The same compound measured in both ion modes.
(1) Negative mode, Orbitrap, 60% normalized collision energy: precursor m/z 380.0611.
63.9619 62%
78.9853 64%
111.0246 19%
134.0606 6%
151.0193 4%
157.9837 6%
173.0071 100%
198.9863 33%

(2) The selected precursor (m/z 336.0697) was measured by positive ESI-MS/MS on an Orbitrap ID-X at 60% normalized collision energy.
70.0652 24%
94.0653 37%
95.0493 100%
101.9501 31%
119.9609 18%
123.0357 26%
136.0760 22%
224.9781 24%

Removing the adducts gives 335.0629 from 380.0611 as [M+HCOO]-; 335.0624 from 336.0697 as [M+H]+.
Formula: C16H14FNO4S
Fragments: from the [M+H]+ precursor, 136.0760 C8H10NO+, 94.0653 C6H8N+
Smiles: CC(=O)c1cccc(NC(=O)CS(=O)(=O)c2ccc(F)cc2)c1
